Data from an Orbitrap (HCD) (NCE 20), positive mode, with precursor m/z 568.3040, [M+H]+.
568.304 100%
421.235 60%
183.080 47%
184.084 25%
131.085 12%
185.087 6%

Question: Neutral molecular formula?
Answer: C32H37N7O3
Question: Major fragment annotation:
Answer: 421.235 C23H29N6O2+; 131.085 C10H11+
Question: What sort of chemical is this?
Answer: Piperazines
Question: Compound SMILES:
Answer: COc1ccc(N(C(=O)Nc2c(C)cccc2C)c2cc(Nc3ccc(N4CCN(C)CC4)cc3)ncn2)c(OC)c1
Question: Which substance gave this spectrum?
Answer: HG-9-91-01
